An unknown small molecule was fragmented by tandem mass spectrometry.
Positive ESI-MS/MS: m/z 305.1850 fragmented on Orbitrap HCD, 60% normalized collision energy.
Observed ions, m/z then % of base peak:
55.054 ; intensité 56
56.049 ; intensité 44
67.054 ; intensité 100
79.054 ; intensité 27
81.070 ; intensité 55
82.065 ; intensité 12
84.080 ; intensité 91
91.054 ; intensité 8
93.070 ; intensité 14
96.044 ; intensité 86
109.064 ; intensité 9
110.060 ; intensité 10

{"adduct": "[M+H]+", "fragments": "96.044 C5H6NO+; 84.080 C5H10N+; 81.070 C6H9+; 67.054 C5H7+; 55.054 C4H7+", "formula": "C17H24N2O3", "groups": "amide; alcohol; pyridine; piperidine", "smiles": "CC(O)(CC(=O)N1CCC(Oc2ccccn2)CC1)C1CC1"}
